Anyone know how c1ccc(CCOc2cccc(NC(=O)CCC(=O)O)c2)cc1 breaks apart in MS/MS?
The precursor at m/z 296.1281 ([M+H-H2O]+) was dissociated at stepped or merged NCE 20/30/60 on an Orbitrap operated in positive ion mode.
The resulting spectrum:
INTERMEDIATE (5 to 30%): 79.054 [C6H7+] 95.049 [C6H7O+] 103.054 [C8H7+] 296.128 [C18H18NO3+]
DOMINANT (over 30%): 105.070 [C8H9+]
